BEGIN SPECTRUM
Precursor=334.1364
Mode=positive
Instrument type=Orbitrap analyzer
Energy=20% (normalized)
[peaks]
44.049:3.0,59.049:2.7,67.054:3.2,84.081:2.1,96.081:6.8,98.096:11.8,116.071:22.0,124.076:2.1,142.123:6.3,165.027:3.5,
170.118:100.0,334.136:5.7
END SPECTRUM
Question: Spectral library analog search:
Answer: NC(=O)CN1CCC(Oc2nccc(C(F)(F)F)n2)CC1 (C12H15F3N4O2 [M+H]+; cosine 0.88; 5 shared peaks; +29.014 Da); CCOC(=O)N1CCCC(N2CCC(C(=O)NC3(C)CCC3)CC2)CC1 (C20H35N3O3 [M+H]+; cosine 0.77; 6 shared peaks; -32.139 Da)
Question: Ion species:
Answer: [M+H]+
Question: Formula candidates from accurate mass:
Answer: C10H17F2N9S (-1.3 ppm), C20H19N3S (-2.5 ppm), C14H18F3N3O3 (-2.7 ppm), C10H24ClN3O7 (-3.5 ppm), C16H22ClF2NO2 (-4.8 ppm); 28 CHNOPSFCl formulas within 5 ppm
Question: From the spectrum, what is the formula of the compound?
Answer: C14H18F3N3O3
Question: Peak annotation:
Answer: 170.118 C9H16NO2+, 116.071 C5H10NO2+, 98.096 C6H12N+
Question: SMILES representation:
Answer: CCOCC(=O)N1CCC(Oc2nccc(C(F)(F)F)n2)CC1
